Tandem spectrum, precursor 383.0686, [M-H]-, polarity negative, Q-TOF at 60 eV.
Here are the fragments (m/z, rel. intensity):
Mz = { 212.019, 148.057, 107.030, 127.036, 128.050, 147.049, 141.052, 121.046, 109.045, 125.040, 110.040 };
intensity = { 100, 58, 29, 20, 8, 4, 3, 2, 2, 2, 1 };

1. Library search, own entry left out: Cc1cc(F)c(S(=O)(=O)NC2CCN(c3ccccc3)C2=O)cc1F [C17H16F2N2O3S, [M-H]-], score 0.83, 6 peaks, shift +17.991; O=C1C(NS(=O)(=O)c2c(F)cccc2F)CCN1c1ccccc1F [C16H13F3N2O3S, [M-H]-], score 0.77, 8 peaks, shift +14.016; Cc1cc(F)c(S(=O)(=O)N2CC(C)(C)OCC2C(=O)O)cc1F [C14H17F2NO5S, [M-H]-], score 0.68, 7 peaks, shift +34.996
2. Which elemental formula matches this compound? C17H15F3N2O3S
3. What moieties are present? lactam, sulfonamide, benzene ring, aryl fluoride
4. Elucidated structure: Cc1cc(S(=O)(=O)NC2CCN(c3ccccc3F)C2=O)c(F)cc1F
